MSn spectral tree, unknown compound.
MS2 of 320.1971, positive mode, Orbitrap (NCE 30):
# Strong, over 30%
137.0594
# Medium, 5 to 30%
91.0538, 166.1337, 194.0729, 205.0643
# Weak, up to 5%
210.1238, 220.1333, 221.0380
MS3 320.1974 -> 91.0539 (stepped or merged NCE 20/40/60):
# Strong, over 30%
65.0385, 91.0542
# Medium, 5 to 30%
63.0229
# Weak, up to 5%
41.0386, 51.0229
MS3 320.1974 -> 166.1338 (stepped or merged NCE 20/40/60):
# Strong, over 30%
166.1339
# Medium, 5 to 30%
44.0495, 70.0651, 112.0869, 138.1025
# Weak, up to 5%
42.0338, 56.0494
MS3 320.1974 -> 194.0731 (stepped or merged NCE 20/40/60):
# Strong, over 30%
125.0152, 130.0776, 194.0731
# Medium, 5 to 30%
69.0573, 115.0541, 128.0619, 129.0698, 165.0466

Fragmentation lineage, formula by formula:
C17H26N3O3+ -(C10H19N3O3)-> C7H7+
C17H26N3O3+ -(C8H10O3)-> C9H16N3+
adduct	[M+H]+
formula	C17H25N3O3
smiles	CCCc1occc1C(=O)N1CCC(N2CCCNC2=O)CC1
